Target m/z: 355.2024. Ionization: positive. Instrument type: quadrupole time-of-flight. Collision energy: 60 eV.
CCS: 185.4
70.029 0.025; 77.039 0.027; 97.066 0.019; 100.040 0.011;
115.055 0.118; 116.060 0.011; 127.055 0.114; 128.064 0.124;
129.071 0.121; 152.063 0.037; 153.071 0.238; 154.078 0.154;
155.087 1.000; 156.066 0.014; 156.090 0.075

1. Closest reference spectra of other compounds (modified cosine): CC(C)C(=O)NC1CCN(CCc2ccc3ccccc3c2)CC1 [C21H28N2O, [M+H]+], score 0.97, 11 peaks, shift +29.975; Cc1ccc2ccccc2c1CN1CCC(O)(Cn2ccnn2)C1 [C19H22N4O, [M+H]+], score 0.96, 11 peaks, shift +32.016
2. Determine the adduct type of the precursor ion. [M+H]+
3. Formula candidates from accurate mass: C21H26N2O3 (+2.2 ppm), C16H27ClN6O (+4.6 ppm), C15H27N6O2P (+5.1 ppm), C16H26F4N2O2 (+5.9 ppm), C18H28ClFN4 (-10.0 ppm); 44 CHNOPSFCl formulas within 10 ppm
4. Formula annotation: C21H26N2O3
5. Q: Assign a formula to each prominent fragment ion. 155.087 C12H11+, 154.078 C12H10+, 153.071 C12H9+, 152.063 C12H8+, 129.071 C10H9+, 128.064 C10H8+, 127.055 C10H7+
6. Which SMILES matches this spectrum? N(Cc1ccc(C)c2ccccc12)C(=O)N1CCOC2(CCOCC2)C1
